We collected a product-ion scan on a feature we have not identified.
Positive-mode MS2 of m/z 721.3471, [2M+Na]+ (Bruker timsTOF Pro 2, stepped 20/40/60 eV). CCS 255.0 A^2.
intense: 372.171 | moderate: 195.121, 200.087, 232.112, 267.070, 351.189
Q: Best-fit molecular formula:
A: C18H24FN3O3
Q: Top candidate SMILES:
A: C1(COCC(=O)N(C)C)CN(c2cccc(F)c2C#N)CC(C)(C)O1
